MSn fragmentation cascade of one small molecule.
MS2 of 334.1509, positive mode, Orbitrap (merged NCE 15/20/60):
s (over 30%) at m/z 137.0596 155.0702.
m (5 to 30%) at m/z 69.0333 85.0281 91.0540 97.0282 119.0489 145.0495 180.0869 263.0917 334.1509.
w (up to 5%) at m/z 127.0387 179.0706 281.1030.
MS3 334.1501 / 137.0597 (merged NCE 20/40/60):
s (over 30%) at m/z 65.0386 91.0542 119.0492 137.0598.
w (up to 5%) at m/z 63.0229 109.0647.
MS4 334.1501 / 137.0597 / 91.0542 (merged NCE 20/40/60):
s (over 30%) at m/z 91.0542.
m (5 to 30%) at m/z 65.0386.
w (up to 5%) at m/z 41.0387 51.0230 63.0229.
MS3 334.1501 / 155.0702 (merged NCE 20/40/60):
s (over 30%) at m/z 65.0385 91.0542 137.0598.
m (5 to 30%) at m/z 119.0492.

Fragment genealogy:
C14H24NO8+, minus C6H15NO6 gives C8H9O2+, minus CH2O2 gives C7H7+
C14H24NO8+, minus C6H13NO5 gives C8H11O3+
Question: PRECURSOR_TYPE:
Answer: [M+NH4]+
Question: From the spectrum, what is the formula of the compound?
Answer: C14H20O8
Question: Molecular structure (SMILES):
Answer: OCCc1ccc(OC2OC(CO)C(O)C(O)C2O)c(O)c1
Question: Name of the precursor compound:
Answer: 2-Hydroxy-4-(2-hydroxyethyl)phenyl-beta-D-glucopyranoside
Question: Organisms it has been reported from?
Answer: Olea europaea
